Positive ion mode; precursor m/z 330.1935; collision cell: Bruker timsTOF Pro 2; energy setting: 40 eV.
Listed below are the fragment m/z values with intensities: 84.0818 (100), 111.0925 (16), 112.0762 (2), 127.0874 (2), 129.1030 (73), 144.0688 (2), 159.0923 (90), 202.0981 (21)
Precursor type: [M+H]+. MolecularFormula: C17H23N5O2. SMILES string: CC1CCNC(=O)C1NC(=O)NCCc1nn(C)c2ccccc12.
